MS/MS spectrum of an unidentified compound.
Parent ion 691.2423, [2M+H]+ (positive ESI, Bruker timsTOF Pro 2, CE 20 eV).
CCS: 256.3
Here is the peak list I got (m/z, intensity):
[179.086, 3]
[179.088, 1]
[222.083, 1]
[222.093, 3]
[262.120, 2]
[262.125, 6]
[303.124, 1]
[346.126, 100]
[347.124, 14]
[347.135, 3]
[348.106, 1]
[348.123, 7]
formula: C14H23N3O3S2
smiles: CCC(NC(=O)NC1CCN(S(C)(=O)=O)CC1)c1cccs1
